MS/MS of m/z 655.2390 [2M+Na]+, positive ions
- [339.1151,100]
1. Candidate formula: C17H20N2O2S
2. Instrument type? Bruker timsTOF Pro 2
3. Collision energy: 60 eV
4. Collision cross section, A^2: 243.8
